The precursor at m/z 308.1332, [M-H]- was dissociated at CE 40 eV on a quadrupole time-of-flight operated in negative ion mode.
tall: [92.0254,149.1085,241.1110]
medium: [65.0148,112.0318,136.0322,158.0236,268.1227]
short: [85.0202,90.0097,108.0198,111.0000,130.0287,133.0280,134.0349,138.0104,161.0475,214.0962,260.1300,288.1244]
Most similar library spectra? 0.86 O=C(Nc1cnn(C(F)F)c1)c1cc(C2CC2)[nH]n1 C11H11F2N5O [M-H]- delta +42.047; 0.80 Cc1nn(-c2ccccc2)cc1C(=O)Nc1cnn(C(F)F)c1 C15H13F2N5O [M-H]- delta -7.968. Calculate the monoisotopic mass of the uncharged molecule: 309.1401. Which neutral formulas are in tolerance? C14H17F2N5O (+1.2 ppm), C13H24FNO4S (-1.7 ppm), C14H25F2NS2 (+2.7 ppm), C11H24ClN5OS (+4.7 ppm), C15H26Cl2FN (-7.0 ppm); 26 CHNOPSFCl formulas within 10 ppm. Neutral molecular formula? C14H17F2N5O. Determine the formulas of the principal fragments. 241.1110 C13H13N4O-, 158.0236 C7H2N4O-, 149.1085 C9H13N2-, 92.0254 C4H2N3-, 65.0148 C3HN2-. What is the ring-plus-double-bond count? 8. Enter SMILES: O=C(Nc1cnn(C(F)F)c1)c1cc(C2CCCCC2)n[nH]1.
